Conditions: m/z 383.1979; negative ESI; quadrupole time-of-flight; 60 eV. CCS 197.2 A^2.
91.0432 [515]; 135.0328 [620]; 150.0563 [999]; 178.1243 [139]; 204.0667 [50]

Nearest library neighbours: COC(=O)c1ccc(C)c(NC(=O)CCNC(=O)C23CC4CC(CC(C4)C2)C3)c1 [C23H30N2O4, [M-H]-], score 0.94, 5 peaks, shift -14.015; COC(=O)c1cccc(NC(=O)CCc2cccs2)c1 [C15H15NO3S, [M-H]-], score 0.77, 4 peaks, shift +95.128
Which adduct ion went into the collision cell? [M-H]-
Formula: C22H28N2O4
For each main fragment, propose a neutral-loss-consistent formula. 204.0667 C11H10NO3-; 178.1243 C11H16NO-; 150.0563 C8H8NO2-; 135.0328 C7H5NO2-; 91.0432 C6H5N-
Q: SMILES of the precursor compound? COC(=O)c1cccc(NC(=O)CCNC(=O)C23CC4CC(CC(C4)C2)C3)c1
